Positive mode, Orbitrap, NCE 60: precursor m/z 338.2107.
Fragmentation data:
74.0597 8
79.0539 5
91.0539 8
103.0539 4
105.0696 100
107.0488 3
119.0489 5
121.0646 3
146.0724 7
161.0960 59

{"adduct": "[M+H]+", "formula": "C22H27NO2", "smiles": "CCC(=O)N(C1CCc2c(cccc2OC)C1)C(C)c1ccccc1"}
